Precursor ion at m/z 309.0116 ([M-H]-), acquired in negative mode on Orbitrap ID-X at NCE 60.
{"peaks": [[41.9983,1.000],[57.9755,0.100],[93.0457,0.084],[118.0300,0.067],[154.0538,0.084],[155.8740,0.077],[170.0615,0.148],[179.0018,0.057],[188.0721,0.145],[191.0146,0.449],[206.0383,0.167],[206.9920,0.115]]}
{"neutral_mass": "310.0179", "formula": "C13H11ClN2O3S", "smiles": "CC(=NCc1cccc(Cl)c1)c1c(O)sc(=O)[nH]c1=O"}
